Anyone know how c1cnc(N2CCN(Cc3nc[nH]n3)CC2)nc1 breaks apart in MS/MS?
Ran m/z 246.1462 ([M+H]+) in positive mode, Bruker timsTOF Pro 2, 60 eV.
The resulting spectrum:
{"mz_array": [78.035, 79.030, 80.050, 81.046, 82.041, 82.066, 95.061, 96.056, 106.041, 108.056, 119.062, 120.056, 122.072, 131.061, 132.055, 133.064, 134.072, 146.072, 147.068, 148.087],
 "intensity_array": [20, 100, 35, 13, 27, 6, 37, 41, 11, 20, 10, 28, 80, 6, 9, 34, 16, 11, 5, 78]}
CCS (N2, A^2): 156.2
